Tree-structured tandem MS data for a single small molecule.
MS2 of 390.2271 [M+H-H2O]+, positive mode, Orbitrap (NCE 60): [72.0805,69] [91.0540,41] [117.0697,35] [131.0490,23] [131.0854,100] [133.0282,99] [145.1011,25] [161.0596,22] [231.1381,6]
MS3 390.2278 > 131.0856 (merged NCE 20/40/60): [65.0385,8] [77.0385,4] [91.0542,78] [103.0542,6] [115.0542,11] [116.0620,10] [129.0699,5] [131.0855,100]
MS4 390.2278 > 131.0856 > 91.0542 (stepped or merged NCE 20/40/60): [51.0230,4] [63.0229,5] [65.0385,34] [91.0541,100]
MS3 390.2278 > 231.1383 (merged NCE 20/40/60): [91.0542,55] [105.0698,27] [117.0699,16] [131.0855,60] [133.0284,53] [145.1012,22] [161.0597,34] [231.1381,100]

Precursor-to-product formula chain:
C22H32NO5+ -(C12H21NO5)-> C10H11+ -(C3H4)-> C7H7+
C22H32NO5+ -(C7H13NO3)-> C15H19O2+
FORMULA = C22H33NO6
CLASS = Organoheterocyclic compounds > Naphthofurans
NP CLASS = Terpenoids > Sesquiterpenoids > Drimane sesquiterpenoids
SMILES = CC(=O)NC(C(=O)OC1CCC(C)(C)C2CC=C3C(=O)OCC3(O)C12C)C(C)C
NAME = Berkedrimane B
